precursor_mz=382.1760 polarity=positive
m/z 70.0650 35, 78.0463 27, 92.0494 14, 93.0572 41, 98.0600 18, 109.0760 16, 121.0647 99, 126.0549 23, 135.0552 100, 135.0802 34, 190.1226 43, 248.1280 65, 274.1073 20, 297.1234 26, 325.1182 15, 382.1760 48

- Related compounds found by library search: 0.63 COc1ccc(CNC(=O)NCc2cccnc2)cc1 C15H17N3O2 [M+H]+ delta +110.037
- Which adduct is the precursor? [M+H]+
- What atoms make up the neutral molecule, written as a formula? C21H23N3O4
- Which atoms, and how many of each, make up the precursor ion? C21H24N3O4+
- Inferred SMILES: COc1ccc(C2C(C(=O)NCc3ccncc3)OCC(=O)N2C2CC2)cc1
- Which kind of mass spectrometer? Orbitrap ID-X, MSn scans merged into one pseudo-MS2
- CE: NCE 20/30/40/60 merged
